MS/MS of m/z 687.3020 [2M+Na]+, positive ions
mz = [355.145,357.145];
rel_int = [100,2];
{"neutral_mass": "332.1558", "formula": "C18H24N2O2S", "rdbe": "8", "instrument": "Bruker timsTOF Pro 2", "collision_energy": "40 eV", "ccs": "263.3"}
